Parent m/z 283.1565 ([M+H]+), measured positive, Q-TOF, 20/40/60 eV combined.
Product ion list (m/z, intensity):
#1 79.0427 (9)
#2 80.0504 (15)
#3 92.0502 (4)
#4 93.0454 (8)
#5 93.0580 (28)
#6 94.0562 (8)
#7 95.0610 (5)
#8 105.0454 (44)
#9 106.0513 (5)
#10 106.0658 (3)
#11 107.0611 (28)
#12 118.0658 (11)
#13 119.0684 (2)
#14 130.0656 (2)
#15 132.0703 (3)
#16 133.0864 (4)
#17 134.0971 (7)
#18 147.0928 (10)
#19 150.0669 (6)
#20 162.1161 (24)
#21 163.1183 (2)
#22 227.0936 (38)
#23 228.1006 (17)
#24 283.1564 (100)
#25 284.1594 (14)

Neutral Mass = 282.1481
Formula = C16H18N4O
Rdbe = 10
Groups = amide, pyridine
Smiles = Cc1cnc(C(=O)N2CC(C)(C)C2c2ccncc2)cn1
